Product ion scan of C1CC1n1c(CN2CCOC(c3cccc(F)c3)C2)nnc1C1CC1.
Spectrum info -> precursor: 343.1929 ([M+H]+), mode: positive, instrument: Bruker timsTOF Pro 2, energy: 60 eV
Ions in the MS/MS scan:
pico 103.055 intens. 49 "C8H7+",
pico 109.045 intens. 100 "C7H6F+",
pico 123.061 intens. 24 "C8H8F+",
pico 127.055 intens. 17 "C10H7+",
pico 135.048 intens. 26 "C8H6FN+",
pico 136.056 intens. 35 "C8H7FN+",
pico 148.057 intens. 24 "C9H7FN+",
pico 164.087 intens. 44 "C10H11FN+"
Collision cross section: 187.8
